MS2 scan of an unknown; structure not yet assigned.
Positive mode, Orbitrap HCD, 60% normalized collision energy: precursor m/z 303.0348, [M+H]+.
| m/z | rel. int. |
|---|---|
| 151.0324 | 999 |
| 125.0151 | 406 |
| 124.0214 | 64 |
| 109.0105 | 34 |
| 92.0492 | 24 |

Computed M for [M+H]+: 303.0348 - 1.0073 = 302.0275
Accurate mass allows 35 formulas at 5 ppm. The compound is C15H11ClN2OS (-1.8 ppm, 11 rings plus double bonds).
Main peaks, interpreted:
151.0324 C7H7N2S+, loss of C8H5ClO
125.0151 C7H6Cl+, loss of C8H6N2OS; chlorobenzyl
Possible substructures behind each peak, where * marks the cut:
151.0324 *Nc1nc2ccccc2s1
125.0151 *Cc1ccccc1Cl
Final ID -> c1(NC(=O)Cc2ccccc2Cl)nc2ccccc2s1 | C15H11ClN2OS
